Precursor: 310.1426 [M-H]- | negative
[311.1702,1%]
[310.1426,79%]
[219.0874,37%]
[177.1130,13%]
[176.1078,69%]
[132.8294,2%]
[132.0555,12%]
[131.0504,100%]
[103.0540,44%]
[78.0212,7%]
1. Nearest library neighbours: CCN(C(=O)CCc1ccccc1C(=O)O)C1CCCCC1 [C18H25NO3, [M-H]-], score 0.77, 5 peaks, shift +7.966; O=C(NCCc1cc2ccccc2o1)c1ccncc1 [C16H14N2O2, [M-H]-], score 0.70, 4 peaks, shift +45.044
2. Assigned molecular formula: C15H17N7O
3. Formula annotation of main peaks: 219.0874 C8H9N7O-; 176.1078 C11H14NO-; 131.0504 C9H7O-; 103.0540 C8H7-
4. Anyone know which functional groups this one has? amide; benzene ring
5. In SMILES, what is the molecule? c12ccc(NC(Cc3ccccc3)C(=O)N(C)C)nn1nnn2
6. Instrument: Bruker timsTOF Pro 2
7. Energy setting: stepped 20/40/60 eV
8. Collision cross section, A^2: 183.9
